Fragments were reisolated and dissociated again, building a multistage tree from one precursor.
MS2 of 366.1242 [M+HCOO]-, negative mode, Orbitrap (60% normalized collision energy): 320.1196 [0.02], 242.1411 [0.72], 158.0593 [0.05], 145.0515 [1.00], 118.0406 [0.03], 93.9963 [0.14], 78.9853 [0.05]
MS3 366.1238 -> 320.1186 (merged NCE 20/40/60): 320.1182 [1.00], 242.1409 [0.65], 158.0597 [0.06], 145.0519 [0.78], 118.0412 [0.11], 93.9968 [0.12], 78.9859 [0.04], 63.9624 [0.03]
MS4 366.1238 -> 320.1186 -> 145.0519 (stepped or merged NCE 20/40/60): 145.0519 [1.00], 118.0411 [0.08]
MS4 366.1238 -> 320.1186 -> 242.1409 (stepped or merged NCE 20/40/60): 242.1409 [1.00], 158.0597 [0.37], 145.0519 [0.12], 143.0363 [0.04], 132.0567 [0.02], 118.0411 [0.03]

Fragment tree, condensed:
C15H20N5O4S- -(CH2O2)-> C14H18N5O2S- -(C7H13NO2S)-> C7H5N4-
C15H20N5O4S- -(CH2O2)-> C14H18N5O2S- -(CH2O2S)-> C13H16N5-
formula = C14H19N5O2S
smiles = CS(=O)(=O)N1CCC(CNc2ncnc3cnccc23)CC1
